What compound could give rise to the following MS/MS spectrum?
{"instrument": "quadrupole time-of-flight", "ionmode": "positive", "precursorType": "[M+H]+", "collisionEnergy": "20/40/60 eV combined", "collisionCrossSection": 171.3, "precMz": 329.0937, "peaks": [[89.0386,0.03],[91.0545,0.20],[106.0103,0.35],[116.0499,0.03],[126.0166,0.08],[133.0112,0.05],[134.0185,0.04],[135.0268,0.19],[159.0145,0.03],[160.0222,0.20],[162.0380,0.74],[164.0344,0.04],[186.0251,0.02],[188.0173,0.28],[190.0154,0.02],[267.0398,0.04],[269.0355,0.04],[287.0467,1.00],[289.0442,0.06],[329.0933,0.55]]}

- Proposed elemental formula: C15H15F3N2OS
- Please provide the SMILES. c1scnc1-c1ccc(C(=O)N(CC(F)(F)F)C(C)C)cc1
